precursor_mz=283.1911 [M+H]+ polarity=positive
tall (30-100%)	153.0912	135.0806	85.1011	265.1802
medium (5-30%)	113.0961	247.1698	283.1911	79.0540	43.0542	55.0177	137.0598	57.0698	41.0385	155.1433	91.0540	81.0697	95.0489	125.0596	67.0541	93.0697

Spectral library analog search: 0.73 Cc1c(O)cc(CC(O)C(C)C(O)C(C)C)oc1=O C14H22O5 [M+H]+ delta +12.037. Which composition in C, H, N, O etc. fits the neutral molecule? C16H26O4. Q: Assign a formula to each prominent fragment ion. 265.1802 C16H25O3+, 153.0912 C9H13O2+, 135.0806 C9H11O+, 113.0961 C7H13O+, 85.1011 C6H13+. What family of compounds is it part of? Benzopyrans. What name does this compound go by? Koninginin E. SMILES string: CCCCCCC(O)C1CCC2=C(O1)C(O)CCC2=O. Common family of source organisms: Hypocreaceae. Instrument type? Orbitrap ID-X. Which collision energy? merged NCE 20/30/60.
